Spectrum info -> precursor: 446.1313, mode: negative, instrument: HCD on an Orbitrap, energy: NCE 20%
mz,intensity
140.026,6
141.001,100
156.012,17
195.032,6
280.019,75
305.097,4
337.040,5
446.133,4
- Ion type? [M-H]-
- Top-ranked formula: C22H26ClN3O3S
- Which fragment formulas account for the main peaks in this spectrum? 305.097 C15H17N2O3S-; 195.032 C9H8ClN2O-
- Class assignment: Benzenoids > Benzene and substituted derivatives > Sulfanilides
- Structure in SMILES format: Cc1cc(Cl)ccc1N(CC(=O)NN=C1CCCCCC1)S(=O)(=O)c1ccccc1
- What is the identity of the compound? N-(4-chloro-2-methylphenyl)-N-[2-(2-cycloheptylidenehydrazino)-2-oxoethyl]benzenesulfonamide
